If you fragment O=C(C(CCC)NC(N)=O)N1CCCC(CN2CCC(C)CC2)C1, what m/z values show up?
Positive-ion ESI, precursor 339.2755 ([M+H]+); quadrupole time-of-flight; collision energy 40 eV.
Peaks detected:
MZ | 197.202 | 98.097 | 112.113 | 296.271 | 322.250 | 115.087 | 197.165 | 339.276 | 72.082 | 223.145 | 100.113
RelativeIntensity | 100 | 41 | 38 | 33 | 23 | 9 | 7 | 7 | 7 | 3 | 2
Ion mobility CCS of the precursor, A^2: 180.1
